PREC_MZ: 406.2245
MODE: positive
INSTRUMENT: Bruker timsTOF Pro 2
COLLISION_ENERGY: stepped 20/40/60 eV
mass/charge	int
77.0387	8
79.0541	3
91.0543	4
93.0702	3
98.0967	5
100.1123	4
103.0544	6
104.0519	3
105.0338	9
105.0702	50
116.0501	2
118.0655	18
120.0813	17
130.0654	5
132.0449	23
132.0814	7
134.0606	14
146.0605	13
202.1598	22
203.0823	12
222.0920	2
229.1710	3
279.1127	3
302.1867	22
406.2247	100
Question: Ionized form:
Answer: [M+H]+
Question: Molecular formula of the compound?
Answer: C23H27N5O2
Question: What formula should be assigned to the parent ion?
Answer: C23H28N5O2+
Question: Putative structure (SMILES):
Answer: CC1CCCN(Cc2ccccc2CNC(=O)Cn2nnc3ccccc3c2=O)C1
